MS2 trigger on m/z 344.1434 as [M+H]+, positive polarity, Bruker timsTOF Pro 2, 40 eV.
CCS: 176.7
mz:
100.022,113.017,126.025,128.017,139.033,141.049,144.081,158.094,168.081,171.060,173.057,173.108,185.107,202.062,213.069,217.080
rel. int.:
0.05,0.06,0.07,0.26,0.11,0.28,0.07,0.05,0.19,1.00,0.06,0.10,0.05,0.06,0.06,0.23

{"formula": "C18H21N3O2S", "smiles": "C#Cc1cccc(N(C)Cc2csc(N(CCOC)C(C)=O)n2)c1"}
